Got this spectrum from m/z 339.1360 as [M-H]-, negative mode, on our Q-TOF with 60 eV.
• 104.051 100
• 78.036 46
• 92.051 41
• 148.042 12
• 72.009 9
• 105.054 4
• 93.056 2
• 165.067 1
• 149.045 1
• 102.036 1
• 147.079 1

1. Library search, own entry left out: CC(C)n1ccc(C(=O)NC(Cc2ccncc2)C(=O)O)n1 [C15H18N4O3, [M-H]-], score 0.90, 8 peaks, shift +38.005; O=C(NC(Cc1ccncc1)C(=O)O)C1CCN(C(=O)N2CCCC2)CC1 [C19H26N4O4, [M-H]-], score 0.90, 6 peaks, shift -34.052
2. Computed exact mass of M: 340.1423
3. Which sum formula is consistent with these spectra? C19H20N2O4
4. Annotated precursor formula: C19H19N2O4-
5. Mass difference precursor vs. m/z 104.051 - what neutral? C12H13NO4
6. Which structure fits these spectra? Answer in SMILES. O=C(Cc1ccc2c(c1)CCCO2)NC(Cc1ccncc1)C(=O)O
